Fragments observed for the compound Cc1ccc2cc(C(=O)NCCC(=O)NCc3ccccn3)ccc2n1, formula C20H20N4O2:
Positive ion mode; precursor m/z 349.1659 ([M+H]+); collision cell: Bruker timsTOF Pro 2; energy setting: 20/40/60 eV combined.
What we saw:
(349.1669 33) = C20H21N4O2+
(241.0983 36) = C14H13N2O2+
(199.0877 10) = C12H11N2O+
(170.0612 100) = C11H8NO+
(142.0660 36) = C10H8N+
(115.0549 26)
(109.0767 21) = C6H9N2+
(92.0501 10) = C6H6N+
